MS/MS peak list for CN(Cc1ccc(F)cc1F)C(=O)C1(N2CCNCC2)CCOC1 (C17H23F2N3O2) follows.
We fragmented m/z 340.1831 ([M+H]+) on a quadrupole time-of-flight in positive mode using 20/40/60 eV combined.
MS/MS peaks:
{"mzs": [83.0607, 84.0686, 99.0922, 127.0347, 127.0870, 155.1186, 340.1839],
 "intensities": [2, 7, 5, 5, 5, 100, 7]}
CCS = 175.3
